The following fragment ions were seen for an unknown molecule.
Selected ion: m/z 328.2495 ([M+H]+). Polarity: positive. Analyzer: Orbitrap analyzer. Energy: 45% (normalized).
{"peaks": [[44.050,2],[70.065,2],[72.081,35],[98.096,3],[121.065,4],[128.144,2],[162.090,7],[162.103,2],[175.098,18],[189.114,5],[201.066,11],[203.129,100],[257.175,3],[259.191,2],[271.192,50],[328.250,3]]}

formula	C19H29N5
smiles	C1CCC(n2c(C)c(C)c3c(N4CCCN(C)CC4)ncnc32)C1
name	1-{7-cyclopentyl-5,6-dimethyl-7H-pyrrolo[2,3-d]pyrimidin-4-yl}-4-methyl-1,4-diazepane
